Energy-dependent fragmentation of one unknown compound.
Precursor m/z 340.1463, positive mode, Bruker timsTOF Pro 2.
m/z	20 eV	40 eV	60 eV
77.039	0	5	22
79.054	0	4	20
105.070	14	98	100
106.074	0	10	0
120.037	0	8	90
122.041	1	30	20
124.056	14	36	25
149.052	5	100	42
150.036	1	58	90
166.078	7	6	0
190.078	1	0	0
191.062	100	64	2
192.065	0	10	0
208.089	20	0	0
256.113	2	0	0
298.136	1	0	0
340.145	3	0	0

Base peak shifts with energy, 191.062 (C10H8FN2O+) first, then 105.070 (C8H9+) at the top of the ramp.
Adduct: [M+H]+
Fragments: 208.089 C10H11FN3O+; 191.062 C10H8FN2O+; 150.036 C8H5FNO+; 149.052 C8H6FN2+; 124.056 C7H7FN+; 122.041 C7H5FN+; 105.070 C8H9+; 79.054 C6H7+
Formula: C19H18FN3O2
Name: N-[(2-fluorophenyl)(5-methyl-1,2,4-oxadiazol-3-yl)methyl]-2-(2-methylphenyl)acetamide
Smiles: Cc1nc(C(NC(=O)Cc2ccccc2C)c2ccccc2F)no1
